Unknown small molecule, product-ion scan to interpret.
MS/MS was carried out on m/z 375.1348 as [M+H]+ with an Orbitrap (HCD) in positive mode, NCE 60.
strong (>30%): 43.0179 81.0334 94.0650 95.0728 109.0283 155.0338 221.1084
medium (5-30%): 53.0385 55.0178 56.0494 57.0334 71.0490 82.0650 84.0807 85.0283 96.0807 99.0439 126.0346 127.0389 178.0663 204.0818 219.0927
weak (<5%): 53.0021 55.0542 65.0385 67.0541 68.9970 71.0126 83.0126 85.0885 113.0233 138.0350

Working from [M+H]+: M = 375.1348 - 1.0073 = 374.1275 Da.
My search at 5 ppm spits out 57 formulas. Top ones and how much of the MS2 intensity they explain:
C17H21F3N2O2S -0.2 ppm, 100%
C19H19FN2O5 -0.7 ppm, 100%
C14H20ClFN6O3 +1.5 ppm, 100%
C13H20FN6O4P +2.0 ppm, 100%
C12H16F2N8O4 +3.4 ppm, 100%
NOTE: C19H19FN2O5 and C12H16F2N8O4 tie on coverage -> reporting C19H19FN2O5 (-0.7 ppm, RDBE 11)
MS2 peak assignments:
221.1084 C12H14FN2O+, loss of C7H6O4
155.0338 C7H7O4+, loss of C12H13FN2O
109.0283 C6H5O2+, loss of C13H15FN2O3
95.0728 C6H9N+, loss of C13H11FNO5
94.0650 C6H8N+, loss of C13H12FNO5
Rough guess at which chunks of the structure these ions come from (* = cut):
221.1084 *N1CCC(c2noc3cc(F)ccc23)CC1
155.0338 *Cc1oc(CO)cc(=O)c1O
95.0728 *CN1CCC(*)CC1
94.0650 *CN1CCC(*)CC1
All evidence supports C19H19FN2O5 with the connectivity O=c1cc(CO)oc(CN2CCC(c3noc4cc(F)ccc34)CC2)c1O.
